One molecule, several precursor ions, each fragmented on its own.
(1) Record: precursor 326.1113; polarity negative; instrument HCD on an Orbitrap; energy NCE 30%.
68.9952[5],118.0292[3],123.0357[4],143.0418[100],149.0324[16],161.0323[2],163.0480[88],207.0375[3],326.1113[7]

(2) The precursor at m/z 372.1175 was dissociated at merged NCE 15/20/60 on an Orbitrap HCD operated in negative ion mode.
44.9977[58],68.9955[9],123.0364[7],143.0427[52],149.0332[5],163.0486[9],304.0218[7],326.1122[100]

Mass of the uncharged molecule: 327.1186 from 326.1113 as [M-H]-; 327.1193 from 372.1175 as [M+HCOO]-.
1. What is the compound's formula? C15H16F3N3O2
2. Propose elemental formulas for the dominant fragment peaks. from the [M-H]- precursor, 163.0480 C6H6F3N2-, 149.0324 C5H4F3N2-, 143.0418 C6H5F2N2-, 123.0357 C6H4FN2-, 68.9952 CF3-
3. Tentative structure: N(Cc1ccc(OC)cc1)C(=O)Cn1nc(C(F)(F)F)cc1C
